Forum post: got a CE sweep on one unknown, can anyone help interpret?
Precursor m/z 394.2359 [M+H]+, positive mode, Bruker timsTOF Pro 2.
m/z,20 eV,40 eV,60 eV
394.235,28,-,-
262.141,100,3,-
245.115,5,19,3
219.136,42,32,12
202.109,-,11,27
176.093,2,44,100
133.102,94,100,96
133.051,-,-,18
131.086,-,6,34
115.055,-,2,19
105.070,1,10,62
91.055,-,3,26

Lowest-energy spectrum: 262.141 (C11H16N7O+) on top. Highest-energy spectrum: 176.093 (C8H10N5+) on top.
Question: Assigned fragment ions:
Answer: 262.141 C11H16N7O+, 245.115 C11H13N6O+, 219.136 C10H15N6+, 202.109 C10H12N5+, 176.093 C8H10N5+, 133.102 C10H13+, 133.051 C6H5N4+, 131.086 C10H11+
Question: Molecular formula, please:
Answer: C21H27N7O
Question: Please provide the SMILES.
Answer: Cc1cc(C)cc(C(C)NC(=O)N2CCN(c3ncnc4c3cnn4C)CC2)c1
